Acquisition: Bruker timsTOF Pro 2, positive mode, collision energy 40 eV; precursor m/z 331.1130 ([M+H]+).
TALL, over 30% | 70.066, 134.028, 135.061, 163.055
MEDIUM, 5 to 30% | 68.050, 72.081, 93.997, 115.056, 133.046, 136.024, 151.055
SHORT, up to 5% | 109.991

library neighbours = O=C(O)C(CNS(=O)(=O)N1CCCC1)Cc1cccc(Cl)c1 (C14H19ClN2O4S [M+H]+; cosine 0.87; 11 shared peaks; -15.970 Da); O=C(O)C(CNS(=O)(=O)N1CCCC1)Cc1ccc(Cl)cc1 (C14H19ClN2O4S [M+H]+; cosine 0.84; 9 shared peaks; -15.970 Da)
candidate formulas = C9H14F4N6O3 (-1.9 ppm), C14H19FN2O4S (+2.3 ppm), C7H11F5N10 (-9.4 ppm); 74 CHNOPSFCl formulas within 10 ppm
formula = C14H19FN2O4S
fragments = 163.055 C10H8FO+; 151.055 C9H8FO+; 135.061 C9H8F+; 134.028 C4H8NO2S+; 133.046 C9H6F+; 72.081 C4H10N+; 70.066 C4H8N+; 68.050 C4H6N+
diagnostic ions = 70.066 = pyrrolinium (proline/pyrrolidine immonium)
rdbe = 6
groups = carboxylic acid, sulfonamide, benzene ring, pyrrolidine, aryl fluoride
name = 2-[(3-fluorophenyl)methyl]-3-[(pyrrolidine-1-sulfonyl)amino]propanoic acid
smiles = c1ccc(F)cc1CC(CNS(=O)(=O)N1CCCC1)C(=O)O
